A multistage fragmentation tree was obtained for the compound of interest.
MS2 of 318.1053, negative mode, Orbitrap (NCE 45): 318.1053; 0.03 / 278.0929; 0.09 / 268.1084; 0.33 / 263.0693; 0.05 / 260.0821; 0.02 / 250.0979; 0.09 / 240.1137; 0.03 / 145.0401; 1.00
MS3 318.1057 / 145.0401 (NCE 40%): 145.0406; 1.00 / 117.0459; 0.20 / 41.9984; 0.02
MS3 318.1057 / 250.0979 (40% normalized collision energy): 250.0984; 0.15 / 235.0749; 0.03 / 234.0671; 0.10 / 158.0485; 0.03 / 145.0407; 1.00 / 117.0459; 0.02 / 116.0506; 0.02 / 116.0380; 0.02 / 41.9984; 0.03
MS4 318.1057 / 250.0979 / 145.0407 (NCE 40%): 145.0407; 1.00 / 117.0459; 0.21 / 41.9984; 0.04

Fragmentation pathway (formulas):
C16H14F2N3O2-, minus C8H9F2NO gives C8H5N2O-
C16H14F2N3O2-, minus CH2F2O gives C15H12N3O-, minus C7H7N gives C8H5N2O-
{"adduct": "[M-H]-", "formula": "C16H15F2N3O2", "smiles": "O=C(c1cc2ccncc2c(=O)[nH]1)N1CCC2(CC1)CC2(F)F"}
